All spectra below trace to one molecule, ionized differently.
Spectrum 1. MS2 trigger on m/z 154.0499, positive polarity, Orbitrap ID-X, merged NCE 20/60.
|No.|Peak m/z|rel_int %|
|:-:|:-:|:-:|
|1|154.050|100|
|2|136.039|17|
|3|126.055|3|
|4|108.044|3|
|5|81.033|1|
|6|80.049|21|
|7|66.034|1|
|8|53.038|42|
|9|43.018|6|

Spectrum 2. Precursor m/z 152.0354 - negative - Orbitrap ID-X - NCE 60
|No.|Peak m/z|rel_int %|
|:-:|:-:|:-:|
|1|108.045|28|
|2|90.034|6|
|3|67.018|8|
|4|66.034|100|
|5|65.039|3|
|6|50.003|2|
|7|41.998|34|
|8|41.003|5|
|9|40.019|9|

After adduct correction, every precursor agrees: 153.0426 from 154.0499 as [M+H]+; 153.0427 from 152.0354 as [M-H]-.
formula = C7H7NO3
fragments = from the [M+H]+ precursor, 136.039 C7H6NO2+, 126.055 C6H8NO2+, 108.044 C6H6NO+, 80.049 C5H6N+
smiles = Cc1ccc(C(=O)O)c(=O)[nH]1
name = 2-Hydroxy-6-methylnicotinic acid
